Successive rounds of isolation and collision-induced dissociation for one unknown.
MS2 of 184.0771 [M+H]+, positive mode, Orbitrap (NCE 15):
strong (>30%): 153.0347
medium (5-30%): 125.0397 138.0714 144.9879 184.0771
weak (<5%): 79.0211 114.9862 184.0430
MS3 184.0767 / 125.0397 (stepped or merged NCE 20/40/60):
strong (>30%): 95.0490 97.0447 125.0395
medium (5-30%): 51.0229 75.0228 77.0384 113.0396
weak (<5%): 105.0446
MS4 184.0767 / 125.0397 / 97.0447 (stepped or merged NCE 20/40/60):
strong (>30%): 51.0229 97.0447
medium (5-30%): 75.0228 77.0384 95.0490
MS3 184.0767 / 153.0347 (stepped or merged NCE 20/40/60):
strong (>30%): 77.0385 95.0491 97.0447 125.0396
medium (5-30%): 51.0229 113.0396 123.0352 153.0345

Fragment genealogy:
C9H11FNO2+, minus C2H5NO gives C7H6FO+, minus CO gives C6H6F+
C9H11FNO2+, minus CH5N gives C8H6FO2+
What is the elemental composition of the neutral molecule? C9H10FNO2. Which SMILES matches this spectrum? CNC(C(=O)O)c1ccc(F)cc1.
